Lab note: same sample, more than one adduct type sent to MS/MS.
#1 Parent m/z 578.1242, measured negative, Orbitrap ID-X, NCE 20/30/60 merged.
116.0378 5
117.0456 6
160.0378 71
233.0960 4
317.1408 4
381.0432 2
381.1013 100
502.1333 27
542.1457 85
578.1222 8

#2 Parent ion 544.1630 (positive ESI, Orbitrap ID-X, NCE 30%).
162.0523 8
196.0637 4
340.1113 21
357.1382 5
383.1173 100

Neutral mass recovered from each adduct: 543.1548 from 578.1242 as [M+Cl]-; 543.1557 from 544.1630 as [M+H]+.
FORMULA	C26H24F3N5O3S
FRAGMENTS	from the [M+Cl]- precursor, 542.1457 C26H23F3N5O3S-, 317.1408 C19H17N4O-, 160.0378 C7H5F3N-, 117.0456 C7H5N2-
SMILES	NS(=O)(=O)c1ccc(-n2nc(CCCNC(=O)Nc3ccc(C(F)(F)F)cc3)cc2-c2ccccc2)cc1
NAME	PTUPB
